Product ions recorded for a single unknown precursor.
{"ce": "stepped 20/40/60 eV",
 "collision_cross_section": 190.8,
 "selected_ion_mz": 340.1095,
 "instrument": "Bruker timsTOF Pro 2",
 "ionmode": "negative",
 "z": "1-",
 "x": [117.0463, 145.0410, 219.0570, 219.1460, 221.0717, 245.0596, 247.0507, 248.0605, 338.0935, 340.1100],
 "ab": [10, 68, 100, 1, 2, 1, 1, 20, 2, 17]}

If [M-H]- is correct, the neutral compound is 340.1095 + 1.0073 = 341.1168 Da.
Filtering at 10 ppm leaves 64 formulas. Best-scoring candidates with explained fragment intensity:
C12H17FN7O2P +0.7 ppm, 99%
C21H15N3O2 +1.0 ppm, 99%
C11H13F2N9O2 +2.2 ppm, 99%
C11H16FN9OS -4.3 ppm, 99%
Result: C21H15N3O2 (+1.0 ppm, RDBE 16). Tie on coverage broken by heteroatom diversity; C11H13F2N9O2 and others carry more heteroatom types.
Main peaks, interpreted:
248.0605 C15H8N2O2-, loss of C6H6N
219.0570 C14H7N2O-, loss of C7H7NO
145.0410 C8H5N2O-, loss of C13H9NO
117.0463 C7H5N2-, loss of C14H9NO2
Q: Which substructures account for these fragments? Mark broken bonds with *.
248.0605 *C(=O)c1cccc(Oc2cnc3ccccc3n2)c1
219.0570 *c1cccc(Oc2cnc3ccccc3n2)c1
145.0410 *Oc1cnc2ccccc2n1
We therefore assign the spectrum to O(c1cccc(C(=O)Nc2ccccc2)c1)c1cnc2ccccc2n1, a compound of formula C21H15N3O2.
